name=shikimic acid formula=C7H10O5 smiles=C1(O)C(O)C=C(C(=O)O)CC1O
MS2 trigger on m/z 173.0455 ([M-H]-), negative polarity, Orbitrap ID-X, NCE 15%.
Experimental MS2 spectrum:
93.034[100]  173.045[82]  111.045[70]  73.029[60]  137.024[42]  155.035[38]  99.009[17]  99.045[17]  83.050[14]  143.035[13]  129.019[9]  85.029[9]  43.019[5]  71.014[3]  81.034[2]
